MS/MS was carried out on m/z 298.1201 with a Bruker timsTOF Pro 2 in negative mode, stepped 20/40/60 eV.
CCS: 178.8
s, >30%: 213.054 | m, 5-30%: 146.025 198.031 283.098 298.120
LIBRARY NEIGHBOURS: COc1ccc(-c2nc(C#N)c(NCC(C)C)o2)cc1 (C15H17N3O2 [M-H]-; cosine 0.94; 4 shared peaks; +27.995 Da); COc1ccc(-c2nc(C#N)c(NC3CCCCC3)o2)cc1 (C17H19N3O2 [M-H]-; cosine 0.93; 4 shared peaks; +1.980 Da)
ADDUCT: [M-H]-
FORMULA: C16H17N3O3
FRAGMENTS: 283.098 C15H13N3O3-; 198.031 C10H4N3O2-; 146.025 C8H4NO2-
SMILES: COc1ccc(-c2nc(C#N)c(NCC3CCCO3)o2)cc1
